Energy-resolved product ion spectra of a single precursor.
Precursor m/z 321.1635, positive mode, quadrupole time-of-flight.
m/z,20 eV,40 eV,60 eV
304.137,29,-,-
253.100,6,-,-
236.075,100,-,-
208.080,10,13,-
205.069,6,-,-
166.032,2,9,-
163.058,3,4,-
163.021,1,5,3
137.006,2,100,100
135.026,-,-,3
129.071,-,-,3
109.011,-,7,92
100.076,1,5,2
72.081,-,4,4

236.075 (C12H14NO2S+) rules the low-energy spectrum, and 137.006 (C7H5OS+) rules the high-energy one.
1. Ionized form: [M+H]+
2. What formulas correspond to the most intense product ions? 304.137 C17H22NO2S+, 236.075 C12H14NO2S+, 208.080 C11H14NOS+, 137.006 C7H5OS+, 109.011 C6H5S+
3. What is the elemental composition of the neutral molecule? C17H24N2O2S
4. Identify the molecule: 2,2-dimethyl-3-({2-[(3-methylbut-2-en-1-yl)sulfanyl]phenyl}formamido)propanamide
5. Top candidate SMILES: CC(C)=CCSc1ccccc1C(=O)NCC(C)(C)C(N)=O
